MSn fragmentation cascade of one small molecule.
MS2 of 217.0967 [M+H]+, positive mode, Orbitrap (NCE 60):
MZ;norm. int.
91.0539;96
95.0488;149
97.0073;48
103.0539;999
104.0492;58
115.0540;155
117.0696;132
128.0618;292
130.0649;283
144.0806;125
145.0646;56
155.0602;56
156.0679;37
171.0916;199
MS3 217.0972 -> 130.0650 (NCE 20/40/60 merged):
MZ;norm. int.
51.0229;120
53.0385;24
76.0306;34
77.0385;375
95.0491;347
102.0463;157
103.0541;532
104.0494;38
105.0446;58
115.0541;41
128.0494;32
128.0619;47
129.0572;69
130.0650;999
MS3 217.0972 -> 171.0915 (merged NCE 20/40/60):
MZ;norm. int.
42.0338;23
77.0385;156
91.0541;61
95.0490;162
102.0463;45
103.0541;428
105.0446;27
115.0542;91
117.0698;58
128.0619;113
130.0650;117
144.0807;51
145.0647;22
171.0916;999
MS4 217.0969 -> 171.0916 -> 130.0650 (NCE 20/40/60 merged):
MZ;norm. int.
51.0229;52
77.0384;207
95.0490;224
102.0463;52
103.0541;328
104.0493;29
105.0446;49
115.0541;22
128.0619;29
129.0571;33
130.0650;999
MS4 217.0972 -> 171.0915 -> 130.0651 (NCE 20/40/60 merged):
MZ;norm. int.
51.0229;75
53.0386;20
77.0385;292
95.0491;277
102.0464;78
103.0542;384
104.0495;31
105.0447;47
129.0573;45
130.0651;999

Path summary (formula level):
C12H13N2O2+ -(CH2O2)-> C11H11N2+ -(C2H3N)-> C9H8N+
C12H13N2O2+ -(CH2O2)-> C11H11N2+ -(C2H3N)-> C9H8N+
1. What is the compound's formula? C12H12N2O2
2. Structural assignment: Cc1nn(CC(=O)O)cc1-c1ccccc1
